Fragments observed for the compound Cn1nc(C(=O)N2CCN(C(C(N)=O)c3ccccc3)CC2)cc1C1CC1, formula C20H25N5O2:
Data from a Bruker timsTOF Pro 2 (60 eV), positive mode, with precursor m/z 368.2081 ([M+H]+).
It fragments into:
```text
79.0546: 5 (C6H7+)
80.0502: 3 (C5H6N+)
106.0657: 16 (C7H8N+)
148.0877: 5 (C8H10N3+)
149.0712: 100 (C8H9N2O+)
218.1292: 4 (C12H16N3O+)
```
